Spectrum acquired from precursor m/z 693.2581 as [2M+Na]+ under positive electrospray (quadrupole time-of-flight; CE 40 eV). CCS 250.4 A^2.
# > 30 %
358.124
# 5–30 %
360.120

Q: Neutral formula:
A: C13H25N3O3S2
Q: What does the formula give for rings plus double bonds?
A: 3
